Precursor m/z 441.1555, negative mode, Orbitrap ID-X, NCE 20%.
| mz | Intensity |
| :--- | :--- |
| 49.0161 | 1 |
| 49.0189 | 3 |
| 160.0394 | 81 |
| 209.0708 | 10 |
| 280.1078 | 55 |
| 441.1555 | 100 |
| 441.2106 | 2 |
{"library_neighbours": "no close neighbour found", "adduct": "[M-H]-", "formula": "C25H22N4O4", "fragments": "280.1078 C16H14N3O2-", "smiles": "COc1ccc(-n2c(C)nc3ccc(NC(=O)CNC(=O)c4ccccc4)cc3c2=O)cc1"}
